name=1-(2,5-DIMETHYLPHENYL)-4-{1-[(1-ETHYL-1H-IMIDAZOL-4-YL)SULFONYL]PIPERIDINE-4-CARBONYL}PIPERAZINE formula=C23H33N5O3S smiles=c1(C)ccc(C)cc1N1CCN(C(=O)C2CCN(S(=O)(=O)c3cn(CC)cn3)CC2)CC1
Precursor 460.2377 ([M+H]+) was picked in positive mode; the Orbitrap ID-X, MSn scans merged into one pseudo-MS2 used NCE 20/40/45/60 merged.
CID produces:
major (> 30 %): 56.0494 [C3H6N+], 148.1119 [C10H14N+], 177.0328, 191.1542 [C12H19N2+] | moderate (5–30 %): 132.0807 [C9H10N+], 133.0885 [C9H11N+], 188.0488 [C6H10N3O2S+], 242.0958 [C10H16N3O2S+]
